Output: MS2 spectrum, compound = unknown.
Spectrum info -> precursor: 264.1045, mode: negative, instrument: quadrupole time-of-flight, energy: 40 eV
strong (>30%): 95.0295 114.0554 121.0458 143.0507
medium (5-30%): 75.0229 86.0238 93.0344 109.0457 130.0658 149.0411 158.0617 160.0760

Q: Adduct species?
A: [M-H]-
Q: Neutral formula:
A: C14H16FNO3
Q: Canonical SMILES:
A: O=C(O)CN(C(=O)CCc1ccccc1F)C1CC1
